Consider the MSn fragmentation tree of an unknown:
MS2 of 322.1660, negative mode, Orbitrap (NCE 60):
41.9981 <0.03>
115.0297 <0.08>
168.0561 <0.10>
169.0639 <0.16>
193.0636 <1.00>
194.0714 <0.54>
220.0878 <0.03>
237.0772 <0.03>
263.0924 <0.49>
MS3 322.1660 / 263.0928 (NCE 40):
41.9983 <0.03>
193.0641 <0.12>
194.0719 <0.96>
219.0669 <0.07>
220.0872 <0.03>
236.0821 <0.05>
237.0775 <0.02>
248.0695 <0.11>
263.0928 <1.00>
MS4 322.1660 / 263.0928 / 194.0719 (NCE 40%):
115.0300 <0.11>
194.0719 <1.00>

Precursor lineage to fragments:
C18H20N5O-, minus C3H9N gives C15H11N4O-, minus C3H3NO gives C12H8N3-
adduct	[M-H]-
formula	C18H21N5O
smiles	CC(CN(C)C)NC(=O)c1cccc2[nH]c(-c3ccncc3)nc12
